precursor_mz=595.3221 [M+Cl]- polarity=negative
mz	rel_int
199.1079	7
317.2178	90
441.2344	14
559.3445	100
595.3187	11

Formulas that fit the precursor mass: C35H49N2O2P (-0.8 ppm), C25H48N6O8 (-1.2 ppm), C23H48ClF3N8O2 (-2.5 ppm), C24H46F2N10OS (-3.2 ppm); 94 CHNOPSFCl formulas within 5 ppm
Proposed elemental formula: C25H48N6O8
Neutral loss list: ClH (hydrogen chloride) to 559.3445
Where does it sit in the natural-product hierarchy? Fatty acids > Fatty amides
Report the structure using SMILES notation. C(CCCCN(O)C(C)=O)NC(=O)CCC(=O)N(O)CCCCCNC(=O)CCC(=O)N(O)CCCCCN
Any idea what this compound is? deferoxamine
The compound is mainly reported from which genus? Streptomyces
Which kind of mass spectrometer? Orbitrap ID-X
CE: NCE 15%
